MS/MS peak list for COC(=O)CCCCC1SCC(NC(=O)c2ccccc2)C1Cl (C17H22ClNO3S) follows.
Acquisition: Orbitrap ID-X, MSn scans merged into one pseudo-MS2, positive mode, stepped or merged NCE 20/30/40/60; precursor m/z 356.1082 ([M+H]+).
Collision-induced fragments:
mz,intensity,formula
44.0131,110,CH2NO+
51.0229,573,C4H3+
77.0385,669,C6H5+
79.0541,101,C6H7+
95.0490,374,C6H7O+
97.0105,88,C5H5S+
105.0334,999,C7H5O+
122.0599,317,C7H8NO+
123.0261,99,C7H7S+
167.0525,114,C9H11OS+
320.1313,129,C17H22NO3S+
324.0815,147,C16H19ClNO2S+
